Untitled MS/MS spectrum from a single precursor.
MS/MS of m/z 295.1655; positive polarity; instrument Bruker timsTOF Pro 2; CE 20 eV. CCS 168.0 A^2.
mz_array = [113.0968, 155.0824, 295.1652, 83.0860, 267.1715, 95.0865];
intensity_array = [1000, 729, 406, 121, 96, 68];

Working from [M+H]+: M = 295.1655 - 1.0073 = 294.1582 Da.
21 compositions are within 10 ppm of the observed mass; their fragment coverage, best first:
C15H22N2O4 +0.9 ppm, 100%
C8H22N8O2S -1.4 ppm, 100%
C9H23N6O3P +4.4 ppm, 100%
C13H27O5P -4.7 ppm, 100%
C8H19FN8O3 +6.1 ppm, 100%
Coverage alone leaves C15H22N2O4 and C13H27O5P tied. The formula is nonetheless C15H22N2O4 (+0.9 ppm, RDBE 6).
Identify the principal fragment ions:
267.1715 C14H23N2O3+, loss of carbon monoxide (CO)
155.0824 C7H11N2O2+, loss of C8H12O2
113.0968 C7H13O+, loss of C8H10N2O3
95.0865 C7H11+, loss of C8H12N2O4
83.0860 C6H11+, loss of C9H12N2O4
Proposed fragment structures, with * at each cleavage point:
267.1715 *CC(C(C)C)C(*)C(=O)N1CC(c2cc(CO)on2)C1
155.0824 *N1CC(c2cc(CO)on2)C1
113.0968 *C1OCCC1C(C)C
83.0860 *CCC(*)C(C)C
All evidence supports C15H22N2O4 with the connectivity c1(C2CN(C(=O)C3OCCC3C(C)C)C2)cc(CO)on1.
